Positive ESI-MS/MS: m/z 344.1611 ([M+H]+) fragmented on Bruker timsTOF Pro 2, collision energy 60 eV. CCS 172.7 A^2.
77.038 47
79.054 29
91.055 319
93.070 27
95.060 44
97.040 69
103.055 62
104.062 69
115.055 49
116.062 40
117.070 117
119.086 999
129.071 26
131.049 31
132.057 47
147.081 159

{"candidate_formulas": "C18H21N3O4 (+1.8 ppm), C14H28F2NO2PS (-2.4 ppm), C16H18FN7O (-5.4 ppm); 50 CHNOPSFCl formulas within 10 ppm", "formula": "C18H21N3O4", "fragments": "147.081 C10H11O+, 119.086 C9H11+, 117.070 C9H9+, 104.062 C8H8+, 91.055 C7H7+", "diagnostic_ions": "91.055 = benzyl/tropylium, 77.038 = phenyl", "groups": "amide; benzene ring", "smiles": "Cc1noc(COC2CN(C(=O)C3Cc4cc(C)c(C)cc4O3)C2)n1", "name": "5-({[1-(5,6-dimethyl-2,3-dihydro-1-benzofuran-2-carbonyl)azetidin-3-yl]oxy}methyl)-3-methyl-1,2,4-oxadiazole"}
